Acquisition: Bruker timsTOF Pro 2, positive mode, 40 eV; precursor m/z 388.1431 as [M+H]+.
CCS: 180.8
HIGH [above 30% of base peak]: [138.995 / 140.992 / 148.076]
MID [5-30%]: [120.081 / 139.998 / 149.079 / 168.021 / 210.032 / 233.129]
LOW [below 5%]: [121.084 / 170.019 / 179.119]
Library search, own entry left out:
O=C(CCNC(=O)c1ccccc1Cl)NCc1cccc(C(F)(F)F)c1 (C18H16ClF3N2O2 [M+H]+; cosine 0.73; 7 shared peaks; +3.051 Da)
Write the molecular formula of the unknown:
C20H22ClN3O3
Fragment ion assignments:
210.032 C10H9ClNO2+; 168.021 C8H7ClNO+; 148.076 C9H10NO+; 138.995 C7H4ClO+; 120.081 C8H10N+
Anyone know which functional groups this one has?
amide; benzene ring; aryl chloride
Tentative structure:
CNC(=O)c1ccc(CN(C)C(=O)CCNC(=O)c2ccccc2Cl)cc1
Identify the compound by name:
4-({3-[(2-chlorophenyl)formamido]-N-methylpropanamido}methyl)-N-methylbenzamide
